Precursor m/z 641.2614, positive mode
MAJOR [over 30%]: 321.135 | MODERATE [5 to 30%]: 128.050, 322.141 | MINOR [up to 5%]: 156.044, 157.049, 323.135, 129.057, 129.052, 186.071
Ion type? [2M+H]+
Assigned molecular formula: C18H16N4O2
What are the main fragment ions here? 321.135 C18H17N4O2+, 156.044 C10H6NO+, 128.050 C9H6N+
Suggested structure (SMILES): Cn1cnc2c(c1=O)CCN(C(=O)c1ccc3ccccc3n1)C2
Instrument: Bruker timsTOF Pro 2
Which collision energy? 20/40/60 eV combined
Collision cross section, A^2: 240.7
